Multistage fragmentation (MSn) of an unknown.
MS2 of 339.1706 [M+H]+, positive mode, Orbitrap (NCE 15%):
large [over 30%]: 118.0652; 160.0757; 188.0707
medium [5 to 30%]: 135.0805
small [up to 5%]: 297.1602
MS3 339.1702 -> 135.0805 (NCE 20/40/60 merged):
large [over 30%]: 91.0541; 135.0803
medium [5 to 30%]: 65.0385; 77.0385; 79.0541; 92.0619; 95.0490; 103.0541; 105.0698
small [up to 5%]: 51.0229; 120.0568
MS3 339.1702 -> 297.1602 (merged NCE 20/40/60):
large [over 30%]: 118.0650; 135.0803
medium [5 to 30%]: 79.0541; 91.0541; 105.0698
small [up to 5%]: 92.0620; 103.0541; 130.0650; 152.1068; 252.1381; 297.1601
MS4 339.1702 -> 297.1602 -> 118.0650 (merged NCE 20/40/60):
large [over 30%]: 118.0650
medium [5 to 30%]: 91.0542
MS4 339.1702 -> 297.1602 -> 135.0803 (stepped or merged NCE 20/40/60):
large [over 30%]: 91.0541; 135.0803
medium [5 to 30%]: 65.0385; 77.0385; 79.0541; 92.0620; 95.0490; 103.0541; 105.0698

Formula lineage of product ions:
C20H23N2O3+ -(C11H12N2O2)-> C9H11O+
C20H23N2O3+ -(C2H2O)-> C18H21N2O2+ -(C10H13NO2)-> C8H8N+
C20H23N2O3+ -(C2H2O)-> C18H21N2O2+ -(C9H10N2O)-> C9H11O+
Elemental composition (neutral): C20H22N2O3. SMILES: COc1cc(C)cc(CNC(=O)C2Cc3ccccc3N2C(C)=O)c1.
